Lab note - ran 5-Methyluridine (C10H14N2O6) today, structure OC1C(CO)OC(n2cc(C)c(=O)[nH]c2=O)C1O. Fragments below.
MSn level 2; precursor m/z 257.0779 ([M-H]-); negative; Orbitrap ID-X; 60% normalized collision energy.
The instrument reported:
strong (>30%): 41.9980 [CNO-]
medium (5-30%): 125.0349 [C5H5N2O2-] 96.0447 124.0396 [C6H6NO2-]
weak (<5%): 109.0408
